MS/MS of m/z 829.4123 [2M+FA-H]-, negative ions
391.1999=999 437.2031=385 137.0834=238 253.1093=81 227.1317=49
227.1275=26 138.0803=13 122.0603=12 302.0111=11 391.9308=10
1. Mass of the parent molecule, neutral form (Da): 392.2073
2. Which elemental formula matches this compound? C20H24N8O
3. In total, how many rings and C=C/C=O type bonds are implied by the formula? 13
4. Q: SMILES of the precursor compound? CN(C)c1ncc(NC(=O)NC2CCc3nnc(Cc4ccccc4)n3C2)cn1
5. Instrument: Bruker timsTOF Pro 2
6. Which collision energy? 20/40/60 eV combined
7. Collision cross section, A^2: 279.4
